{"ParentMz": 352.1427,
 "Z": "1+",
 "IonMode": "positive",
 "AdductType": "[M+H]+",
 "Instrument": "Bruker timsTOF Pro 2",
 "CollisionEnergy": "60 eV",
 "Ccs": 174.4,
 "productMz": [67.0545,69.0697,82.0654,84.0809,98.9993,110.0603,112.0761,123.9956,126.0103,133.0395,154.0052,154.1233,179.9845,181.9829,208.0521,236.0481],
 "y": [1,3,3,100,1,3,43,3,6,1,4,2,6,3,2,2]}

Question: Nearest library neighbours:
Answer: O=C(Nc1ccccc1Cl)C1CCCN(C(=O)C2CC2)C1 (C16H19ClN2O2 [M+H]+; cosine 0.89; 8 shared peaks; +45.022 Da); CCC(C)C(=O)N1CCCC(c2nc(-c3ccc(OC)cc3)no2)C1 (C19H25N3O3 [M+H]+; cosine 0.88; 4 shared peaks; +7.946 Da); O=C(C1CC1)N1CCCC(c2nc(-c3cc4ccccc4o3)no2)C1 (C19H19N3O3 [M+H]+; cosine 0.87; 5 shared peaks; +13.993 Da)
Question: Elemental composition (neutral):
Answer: C17H22ClN3O3
Question: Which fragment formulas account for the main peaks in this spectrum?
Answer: 179.9845 C8H3ClNO2+; 154.0052 C7H5ClNO+; 126.0103 C6H5ClN+; 112.0761 C6H10NO+; 84.0809 C5H10N+
Question: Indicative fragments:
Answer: 84.0809 = tetrahydropyridinium (piperidine type)
Question: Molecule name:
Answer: N-(3-carbamoyl-4-chlorophenyl)-1-(2-methylpropanoyl)piperidine-3-carboxamide
Question: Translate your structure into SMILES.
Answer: CC(C)C(=O)N1CCCC(C(=O)Nc2ccc(Cl)c(C(N)=O)c2)C1
